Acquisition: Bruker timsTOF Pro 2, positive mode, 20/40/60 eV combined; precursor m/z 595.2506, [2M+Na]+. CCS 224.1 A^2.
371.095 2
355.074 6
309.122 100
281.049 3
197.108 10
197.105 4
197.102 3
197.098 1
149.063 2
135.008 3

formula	C16H18N2O3
name	2-{[2-(4-methyl-1H-indol-3-yl)ethyl]carbamoyl}cyclopropane-1-carboxylic acid
smiles	N(CCc1c[nH]c2cccc(C)c12)C(=O)C1CC1C(=O)O
